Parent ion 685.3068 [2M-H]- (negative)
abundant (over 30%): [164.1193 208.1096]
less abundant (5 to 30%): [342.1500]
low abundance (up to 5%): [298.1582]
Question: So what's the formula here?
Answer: C15H25N3O4S
Question: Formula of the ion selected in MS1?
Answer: C30H49N6O8S2-
Question: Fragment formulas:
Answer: 208.1096 C10H14N3O2-, 164.1193 C9H14N3-
Question: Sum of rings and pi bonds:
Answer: 5
Question: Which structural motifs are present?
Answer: carboxylic acid; sulfonamide; piperidine; imidazole
Question: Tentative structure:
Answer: Cc1nc(C2CCCN(S(=O)(=O)CCC(C)C)C2)[nH]c1C(=O)O
Question: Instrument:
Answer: Bruker timsTOF Pro 2
Question: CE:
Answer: 60 eV
Question: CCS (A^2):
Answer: 255.7
